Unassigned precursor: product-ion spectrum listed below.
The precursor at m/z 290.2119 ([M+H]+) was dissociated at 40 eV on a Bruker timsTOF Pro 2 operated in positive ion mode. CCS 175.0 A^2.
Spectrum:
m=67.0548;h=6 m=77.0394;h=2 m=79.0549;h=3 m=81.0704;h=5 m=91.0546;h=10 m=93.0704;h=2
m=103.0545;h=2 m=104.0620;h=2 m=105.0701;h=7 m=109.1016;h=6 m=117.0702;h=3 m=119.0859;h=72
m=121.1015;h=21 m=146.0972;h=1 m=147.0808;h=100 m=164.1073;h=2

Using [M+H]+, the arithmetic 290.2119 - 1.0073 gives 289.2046 Da for M.
6 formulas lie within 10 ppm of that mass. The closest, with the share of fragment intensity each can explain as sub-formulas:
C11H27N7S -0.8 ppm, 14%
C18H27NO2 +1.5 ppm, 95%
C16H26F3N +10.0 ppm, 14%
Best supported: C18H27NO2, mass error +1.5 ppm, RDBE 6.
Candidate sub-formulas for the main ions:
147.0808 C10H11O+, loss of C8H17NO
121.1015 C9H13+, loss of C9H15NO2
119.0859 C9H11+, loss of C9H17NO2
109.1016 C8H13+, loss of C10H15NO2
105.0701 C8H9+, loss of C10H19NO2
91.0546 C7H7+, loss of C11H21NO2
67.0548 C5H7+, loss of C13H21NO2
Annotated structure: N-{[(1S,3R)-3-(hydroxymethyl)cyclohexyl]methyl}-2,4,6-trimethylbenzamide (C18H27NO2), OCC1CCCC(CNC(=O)c2c(C)cc(C)cc2C)C1
